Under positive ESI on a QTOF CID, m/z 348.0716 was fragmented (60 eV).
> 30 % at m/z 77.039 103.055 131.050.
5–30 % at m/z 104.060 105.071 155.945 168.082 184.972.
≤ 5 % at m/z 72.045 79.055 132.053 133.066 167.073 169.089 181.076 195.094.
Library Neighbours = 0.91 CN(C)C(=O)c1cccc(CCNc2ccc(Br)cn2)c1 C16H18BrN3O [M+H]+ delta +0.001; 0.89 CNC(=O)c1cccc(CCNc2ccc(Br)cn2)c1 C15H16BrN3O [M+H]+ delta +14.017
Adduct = [M+H]+
Neutral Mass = 347.0633
Formula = C16H18BrN3O
Precursor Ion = C16H19BrN3O+
Fragments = 195.094 C13H11N2+, 184.972 C6H6BrN2+, 155.945 C5H3BrN+, 133.066 C9H9O+, 131.050 C9H7O+, 105.071 C8H9+, 103.055 C8H7+, 77.039 C6H5+
Diagnostic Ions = 77.039 = phenyl
Rdbe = 9
Groups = amide, benzene ring, pyridine, aryl bromide
Smiles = CN(C)C(=O)c1cccc(CCNc2ncccc2Br)c1
